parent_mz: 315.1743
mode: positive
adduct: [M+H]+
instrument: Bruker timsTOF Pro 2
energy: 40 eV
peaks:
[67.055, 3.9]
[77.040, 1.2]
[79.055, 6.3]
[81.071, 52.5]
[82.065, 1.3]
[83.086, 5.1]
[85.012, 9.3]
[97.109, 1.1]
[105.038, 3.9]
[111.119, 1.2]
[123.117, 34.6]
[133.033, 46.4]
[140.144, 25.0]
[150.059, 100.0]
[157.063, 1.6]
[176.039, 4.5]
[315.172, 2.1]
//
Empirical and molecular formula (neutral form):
C15H26N2O3S
Enter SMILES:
O=C(NCC1CCCS1(=O)=O)NC1CC1C1CCCCC1
